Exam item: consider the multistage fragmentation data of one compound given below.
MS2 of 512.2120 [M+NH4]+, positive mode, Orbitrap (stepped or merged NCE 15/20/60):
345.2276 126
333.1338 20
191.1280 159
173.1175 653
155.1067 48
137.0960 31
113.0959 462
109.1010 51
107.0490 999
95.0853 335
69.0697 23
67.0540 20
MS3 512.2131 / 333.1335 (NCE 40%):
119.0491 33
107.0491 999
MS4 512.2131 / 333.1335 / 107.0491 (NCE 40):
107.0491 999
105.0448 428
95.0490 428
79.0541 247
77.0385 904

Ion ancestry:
C24H34NO11+, minus C6H13NO5 gives C18H21O6+, minus C11H14O5 gives C7H7O+
1. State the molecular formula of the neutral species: C24H30O11
2. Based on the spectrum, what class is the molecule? Organooxygen compounds / Carbohydrates and carbohydrate conjugates
3. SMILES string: CC(O)C(O)(Cc1ccc(O)cc1)C(=O)OCc1ccc(OC2OC(CO)C(O)C(O)C2O)cc1
4. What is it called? challenge-204
